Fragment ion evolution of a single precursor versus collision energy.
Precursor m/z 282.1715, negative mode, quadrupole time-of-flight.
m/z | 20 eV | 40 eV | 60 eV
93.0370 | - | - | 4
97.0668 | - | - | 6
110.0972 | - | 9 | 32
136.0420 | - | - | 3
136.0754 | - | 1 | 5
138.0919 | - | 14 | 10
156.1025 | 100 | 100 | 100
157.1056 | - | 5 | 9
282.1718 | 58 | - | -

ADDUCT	[M-H]-
FRAGMENTS	156.1025 C8H14NO2-, 138.0919 C8H12NO-, 110.0972 C7H12N-
FORMULA	C15H25NO4
SMILES	O=C(O)CCC1CCCCN1C(=O)CC1CCCCO1
